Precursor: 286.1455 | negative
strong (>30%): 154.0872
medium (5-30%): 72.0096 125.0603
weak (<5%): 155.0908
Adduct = [M-H]-
Neutral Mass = 287.1521
Candidate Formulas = C10H21N7OS (-0.2 ppm), C17H21NO3 (+2.2 ppm), C15H23F2NS (+3.0 ppm); 16 CHNOPSFCl formulas within 10 ppm
Formula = C17H21NO3
Fragments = 154.0872 C8H12NO2-, 125.0603 C7H9O2-, 72.0096 C2H2NO2-
Groups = carboxylic acid, amide, benzene ring
Smiles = Cc1ccccc1CC(=O)N1CC2(CCCC2)C1C(=O)O
Instrument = Bruker timsTOF Pro 2
Collision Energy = 40 eV
Ccs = 171.7
